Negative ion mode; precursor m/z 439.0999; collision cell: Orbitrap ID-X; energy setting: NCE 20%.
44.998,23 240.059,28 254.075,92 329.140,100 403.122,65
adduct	[M+Cl]-
formula	C22H20N4O2S
groups	amide; methoxy; thioether; benzene ring; pyrazole; pyrimidine
smiles	C(Sc1cc(C)nc2c(-c3ccccc3)cnn12)C(=O)Nc1ccc(OC)cc1
